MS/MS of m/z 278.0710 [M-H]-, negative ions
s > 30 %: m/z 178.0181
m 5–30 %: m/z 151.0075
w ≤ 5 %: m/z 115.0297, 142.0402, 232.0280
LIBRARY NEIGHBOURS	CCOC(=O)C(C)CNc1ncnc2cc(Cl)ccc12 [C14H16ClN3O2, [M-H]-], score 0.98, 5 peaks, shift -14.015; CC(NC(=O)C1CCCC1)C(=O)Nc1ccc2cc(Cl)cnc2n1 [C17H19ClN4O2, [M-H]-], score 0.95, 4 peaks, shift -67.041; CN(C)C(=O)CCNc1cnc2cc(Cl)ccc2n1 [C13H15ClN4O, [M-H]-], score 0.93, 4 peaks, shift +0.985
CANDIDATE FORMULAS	C13H14ClN3O2 (+2.9 ppm), C8H15Cl2N7 (+6.0 ppm), C8H14FN5O3S (-6.7 ppm), C11H18FNO2S2 (+7.1 ppm); 31 CHNOPSFCl formulas within 10 ppm
FORMULA	C13H14ClN3O2
FRAGMENTS	232.0280 C11H7ClN3O-; 178.0181 C8H5ClN3-
NEUTRAL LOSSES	C2H6O (ethanol) to 232.0280
SMILES	CCOC(=O)CCNc1ncnc2cc(Cl)ccc12
NAME	ethyl 3-[(7-chloroquinazolin-4-yl)amino]propanoate
INSTRUMENT	Bruker timsTOF Pro 2
COLLISION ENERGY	20/40/60 eV combined
CCS	163.6
